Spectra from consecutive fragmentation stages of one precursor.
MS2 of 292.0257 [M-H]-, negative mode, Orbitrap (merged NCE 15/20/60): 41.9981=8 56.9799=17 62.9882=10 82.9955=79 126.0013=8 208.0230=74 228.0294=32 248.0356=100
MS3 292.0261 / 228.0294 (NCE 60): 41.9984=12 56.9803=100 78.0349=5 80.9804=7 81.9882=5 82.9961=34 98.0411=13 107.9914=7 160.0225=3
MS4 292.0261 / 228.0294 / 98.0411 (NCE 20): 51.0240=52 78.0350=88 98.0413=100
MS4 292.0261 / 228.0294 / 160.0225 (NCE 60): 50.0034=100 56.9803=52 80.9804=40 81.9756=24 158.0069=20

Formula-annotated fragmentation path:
C11H9F3NO3S-, minus CHFO2 gives C10H8F2NOS-, minus CH2F2O gives C9H6NS-
FORMULA: C11H10F3NO3S
SMILES: O=C(c1cccs1)N1CCC(C(=O)O)(C(F)(F)F)C1
